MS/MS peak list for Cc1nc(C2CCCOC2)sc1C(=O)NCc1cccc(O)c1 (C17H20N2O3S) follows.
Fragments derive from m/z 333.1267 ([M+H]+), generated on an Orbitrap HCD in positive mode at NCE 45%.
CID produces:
Strong (> 30 %): 107.0490 71.0490
Medium (5–30 %): 112.0214 140.0163 166.0685 263.0848 114.0371 156.0350 333.1264 210.0583 192.0477 315.1161
